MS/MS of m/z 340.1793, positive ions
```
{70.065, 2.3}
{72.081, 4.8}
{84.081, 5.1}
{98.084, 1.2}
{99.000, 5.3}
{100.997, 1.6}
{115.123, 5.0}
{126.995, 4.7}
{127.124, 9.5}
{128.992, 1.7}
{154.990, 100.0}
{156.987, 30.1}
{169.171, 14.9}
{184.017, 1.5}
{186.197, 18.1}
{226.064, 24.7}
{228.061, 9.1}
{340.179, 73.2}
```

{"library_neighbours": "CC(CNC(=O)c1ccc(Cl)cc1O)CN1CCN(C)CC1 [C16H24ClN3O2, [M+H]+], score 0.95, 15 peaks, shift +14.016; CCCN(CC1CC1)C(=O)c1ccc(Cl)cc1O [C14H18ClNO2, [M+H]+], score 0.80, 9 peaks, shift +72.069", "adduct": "[M+H]+", "formula": "C17H26ClN3O2", "fragments": "226.064 C11H13ClNO2+; 186.197 C10H24N3+; 154.990 C7H4ClO2+", "groups": "amide, phenol, tertiary amine, benzene ring, piperazine, aryl chloride", "smiles": "CCN1CCN(CC(C)CNC(=O)c2ccc(Cl)cc2O)CC1", "name": "4-chloro-N-{2-[(4-ethylpiperazin-1-yl)methyl]propyl}-2-hydroxybenzamide", "instrument": "Bruker timsTOF Pro 2", "collision_energy": "20/40/60 eV combined", "ccs": "183.0"}
